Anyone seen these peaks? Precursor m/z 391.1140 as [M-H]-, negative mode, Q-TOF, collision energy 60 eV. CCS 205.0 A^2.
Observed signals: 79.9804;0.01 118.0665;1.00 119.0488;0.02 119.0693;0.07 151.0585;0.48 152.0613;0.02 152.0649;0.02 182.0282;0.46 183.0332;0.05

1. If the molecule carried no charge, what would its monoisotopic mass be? 392.1228
2. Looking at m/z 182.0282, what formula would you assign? C8H8NO2S-
3. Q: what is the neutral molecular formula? C19H24N2O3S2
4. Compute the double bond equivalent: 9
5. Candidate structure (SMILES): C(C)(c1ccc(S(N)(=O)=O)cc1)N(C)C(=O)c1cc2c(s1)CCCCC2
6. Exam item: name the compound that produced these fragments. N-methyl-N-[1-(4-sulfamoylphenyl)ethyl]-4H,5H,6H,7H,8H-cyclohepta[b]thiophene-2-carboxamide
